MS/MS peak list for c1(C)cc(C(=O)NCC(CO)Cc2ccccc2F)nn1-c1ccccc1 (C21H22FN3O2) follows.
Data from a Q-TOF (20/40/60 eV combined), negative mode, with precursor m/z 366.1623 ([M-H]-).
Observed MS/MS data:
strong (>30%): 116.051 366.163 [C21H21FN3O2-]
medium (5-30%): 95.030 [C6H4F-] 125.036 131.051 [C9H7O-] 151.056 [C9H8FO-] 157.077 [C10H9N2-] 208.078 [C11H11FNO2-]
Collision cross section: 191.7
